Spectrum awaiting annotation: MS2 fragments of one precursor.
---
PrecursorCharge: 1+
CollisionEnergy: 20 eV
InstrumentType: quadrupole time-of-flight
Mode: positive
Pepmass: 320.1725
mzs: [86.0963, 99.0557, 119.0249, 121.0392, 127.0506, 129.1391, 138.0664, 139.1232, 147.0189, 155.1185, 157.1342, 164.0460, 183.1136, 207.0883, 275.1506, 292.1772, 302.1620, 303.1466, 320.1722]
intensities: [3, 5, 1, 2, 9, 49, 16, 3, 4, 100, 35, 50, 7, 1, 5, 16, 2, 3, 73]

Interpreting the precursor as [M+H]+ gives M = 320.1725 - 1.0073, i.e. 319.1652 Da.
My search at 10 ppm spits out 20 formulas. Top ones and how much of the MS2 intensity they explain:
C15H21N5O3 +2.5 ppm, 85%
C10H22ClN9O +5.1 ppm, 78%
C9H22N9O2P +5.7 ppm, 78%
Highest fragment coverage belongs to C15H21N5O3, which deviates by +2.5 ppm and has RDBE 8.
My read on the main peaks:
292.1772 C14H22N5O2+, loss of carbon monoxide (CO)
164.0460 C7H6N3O2+, loss of C8H16N2O
157.1342 C8H17N2O+, loss of C7H5N3O2
155.1185 C8H15N2O+, loss of C7H7N3O2
138.0664 C6H8N3O+, loss of C9H14N2O2
129.1391 C7H17N2+, loss of C8H5N3O3
127.0506 C5H7N2O2+, loss of C10H15N3O
Fragments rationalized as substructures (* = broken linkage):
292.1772 *NCCN(C(=O)Nc1cccc(C(N)=O)n1)C(*)CC(C)C
164.0460 *C(=O)Nc1cccc(C(N)=O)n1
157.1342 *N1CCNC(=O)C1CC(C)C
155.1185 *N1CCNC(=O)C1CC(C)C
Answer: N-(6-carbamoylpyridin-2-yl)-2-(2-methylpropyl)-3-oxopiperazine-1-carboxamide; C15H21N5O3; C(N)(=O)c1cccc(NC(=O)N2CCNC(=O)C2CC(C)C)n1
